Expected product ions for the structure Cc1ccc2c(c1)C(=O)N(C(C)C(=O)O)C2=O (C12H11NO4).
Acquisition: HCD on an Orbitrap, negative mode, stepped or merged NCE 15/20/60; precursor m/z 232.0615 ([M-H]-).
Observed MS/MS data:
ProductMz | 188.0709 | 173.0475 | 232.0607 | 160.0761 | 160.0398 | 158.0605 | 192.0659 | 41.9981
norm. int. | 100 | 98 | 17 | 14 | 14 | 12 | 6 | 5
annotation | C11H10NO2- | C10H7NO2- | C12H10NO4- | C10H10NO- | C9H6NO2- | C10H8NO- | C10H10NO3- | CNO-
